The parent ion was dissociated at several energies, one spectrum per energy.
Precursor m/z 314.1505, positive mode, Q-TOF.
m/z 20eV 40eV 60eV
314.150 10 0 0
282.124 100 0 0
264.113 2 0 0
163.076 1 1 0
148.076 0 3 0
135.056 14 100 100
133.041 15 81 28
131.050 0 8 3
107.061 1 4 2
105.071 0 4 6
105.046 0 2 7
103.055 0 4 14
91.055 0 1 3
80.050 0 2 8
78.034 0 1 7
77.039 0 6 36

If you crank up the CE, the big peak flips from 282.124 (C16H16N3O2+) to 135.056 (C7H7N2O+).
Name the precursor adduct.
[M+H]+
Major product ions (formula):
282.124 C16H16N3O2+; 135.056 C7H7N2O+; 133.041 C7H5N2O+; 103.055 C8H7+; 77.039 C6H5+
Molecular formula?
C17H19N3O3
SMILES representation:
COC(=O)c1cccc(CCNC(=O)c2n[nH]c3c2CCC3)c1
